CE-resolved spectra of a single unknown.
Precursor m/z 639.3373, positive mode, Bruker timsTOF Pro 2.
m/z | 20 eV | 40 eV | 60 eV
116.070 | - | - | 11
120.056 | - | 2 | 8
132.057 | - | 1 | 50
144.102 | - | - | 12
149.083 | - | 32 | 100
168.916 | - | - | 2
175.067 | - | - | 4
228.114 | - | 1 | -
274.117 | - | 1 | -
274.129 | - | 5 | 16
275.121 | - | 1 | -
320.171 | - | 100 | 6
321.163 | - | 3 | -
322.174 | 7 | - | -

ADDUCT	[2M+H]+
FRAGMENTS	320.171 C15H22N5O3+; 274.129 C13H16N5O2+; 149.083 C7H9N4+; 144.102 C7H14NO2+; 132.057 C7H6N3+; 116.070 C5H10NO2+
FORMULA	C15H21N5O3
SMILES	CCOC(=O)NC(C(=O)NCc1nnc2ccccn12)C(C)C
